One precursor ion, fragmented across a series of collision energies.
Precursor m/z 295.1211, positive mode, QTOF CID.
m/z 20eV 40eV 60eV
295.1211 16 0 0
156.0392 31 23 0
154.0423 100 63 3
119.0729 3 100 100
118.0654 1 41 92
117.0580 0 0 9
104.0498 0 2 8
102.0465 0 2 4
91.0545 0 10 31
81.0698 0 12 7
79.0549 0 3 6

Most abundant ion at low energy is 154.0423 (C8H9ClN+); at high energy it is 119.0729 (C8H9N+).
Adduct: [M+H-CH3OH]+
Fragments: 154.0423 C8H9ClN+; 119.0729 C8H9N+; 118.0654 C8H8N+; 91.0545 C7H7+; 81.0698 C6H9+
Formula: C16H23ClN2O3
Name: 1-[2-(4-chlorophenyl)-2-methoxyethyl]-3-(4-hydroxycyclohexyl)urea
Smiles: COC(CNC(=O)NC1CCC(O)CC1)c1ccc(Cl)cc1
